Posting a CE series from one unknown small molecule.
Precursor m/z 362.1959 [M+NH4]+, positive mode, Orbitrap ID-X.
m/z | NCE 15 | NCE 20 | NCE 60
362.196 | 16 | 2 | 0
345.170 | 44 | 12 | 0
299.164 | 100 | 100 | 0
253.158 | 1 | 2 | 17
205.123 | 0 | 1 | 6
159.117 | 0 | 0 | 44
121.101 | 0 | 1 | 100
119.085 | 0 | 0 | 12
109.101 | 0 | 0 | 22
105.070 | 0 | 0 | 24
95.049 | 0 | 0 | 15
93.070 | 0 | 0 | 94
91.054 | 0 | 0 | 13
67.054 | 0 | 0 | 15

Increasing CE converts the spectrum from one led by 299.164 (C19H23O3+) to one led by 121.101 (C9H13+).
fragments: 345.170 C20H25O5+, 299.164 C19H23O3+, 253.158 C18H21O+, 159.117 C12H15+, 121.101 C9H13+, 119.085 C9H11+, 109.101 C8H13+, 105.070 C8H9+
formula: C20H24O5
class: Delta valerolactones
smiles: CC1CCC2(C)C3(C)CCC2(OC3=O)C12CC(c1ccoc1)OC2=O
name: Isochiliolide lactone
main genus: Conyza
